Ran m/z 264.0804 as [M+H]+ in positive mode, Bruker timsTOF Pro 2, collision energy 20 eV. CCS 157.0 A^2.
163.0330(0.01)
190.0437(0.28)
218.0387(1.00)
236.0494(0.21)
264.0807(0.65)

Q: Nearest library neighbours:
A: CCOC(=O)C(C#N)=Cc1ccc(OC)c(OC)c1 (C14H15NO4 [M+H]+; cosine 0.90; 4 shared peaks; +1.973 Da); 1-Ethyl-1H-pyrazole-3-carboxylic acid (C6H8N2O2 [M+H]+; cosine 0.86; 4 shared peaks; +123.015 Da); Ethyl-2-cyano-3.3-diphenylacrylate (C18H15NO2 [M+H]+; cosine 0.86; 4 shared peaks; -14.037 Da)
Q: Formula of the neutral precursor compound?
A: C12H13N3O2S
Q: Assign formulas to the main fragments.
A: 236.0494 C10H10N3O2S+; 218.0387 C10H8N3OS+; 190.0437 C9H8N3S+
Q: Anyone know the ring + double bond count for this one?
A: 8
Q: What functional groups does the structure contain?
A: ester; thioether; benzene ring
Q: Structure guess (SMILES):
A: c1nc(SCC(=O)OCC)nn1-c1ccccc1
